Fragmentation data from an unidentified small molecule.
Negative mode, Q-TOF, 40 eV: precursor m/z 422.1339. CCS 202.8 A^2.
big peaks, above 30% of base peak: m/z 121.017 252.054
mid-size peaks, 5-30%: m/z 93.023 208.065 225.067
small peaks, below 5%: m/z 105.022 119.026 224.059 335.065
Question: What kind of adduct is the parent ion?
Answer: [M-H]-
Question: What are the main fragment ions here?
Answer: 225.067 C13H9N2O2-, 121.017 C6H3NO2-, 105.022 C6H3NO-
Question: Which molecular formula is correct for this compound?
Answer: C20H20F3N3O4
Question: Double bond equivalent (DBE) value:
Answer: 11
Question: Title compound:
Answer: N-[2-(morpholin-4-yl)-2-oxo-1-phenylethyl]-6-(2,2,2-trifluoroethoxy)pyridine-3-carboxamide
Question: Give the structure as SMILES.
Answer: O=C(NC(C(=O)N1CCOCC1)c1ccccc1)c1ccc(OCC(F)(F)F)nc1
